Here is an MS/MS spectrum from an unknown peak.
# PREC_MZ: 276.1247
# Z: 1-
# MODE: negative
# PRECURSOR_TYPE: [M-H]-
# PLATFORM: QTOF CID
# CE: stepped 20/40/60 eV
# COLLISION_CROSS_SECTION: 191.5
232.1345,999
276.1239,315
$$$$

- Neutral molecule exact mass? 277.1314
- Which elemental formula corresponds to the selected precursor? C15H18NO4-
- Exercise: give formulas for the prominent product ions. 232.1345 C14H18NO2-
- What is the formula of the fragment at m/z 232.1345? C14H18NO2-
- Identify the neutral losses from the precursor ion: CO2 (carbon dioxide) to 232.1345
- Suggest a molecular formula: C15H19NO4
- How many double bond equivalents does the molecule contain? 7
- Which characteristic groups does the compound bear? carboxylic acid; amide; benzene ring
- Which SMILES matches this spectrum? C1(NC(=O)c2ccc(C(=O)O)cc2)CCOC(CC)C1
